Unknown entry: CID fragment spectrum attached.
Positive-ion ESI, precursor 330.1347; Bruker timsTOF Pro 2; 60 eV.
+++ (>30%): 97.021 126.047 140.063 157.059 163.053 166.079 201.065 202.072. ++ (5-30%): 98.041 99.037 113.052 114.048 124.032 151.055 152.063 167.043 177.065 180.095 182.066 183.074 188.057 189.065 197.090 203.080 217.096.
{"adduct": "[M+H]+", "formula": "C14H15F4N5", "smiles": "Cn1cc(C(F)(F)F)nc1C1CCCN(c2ncc(F)cn2)C1"}
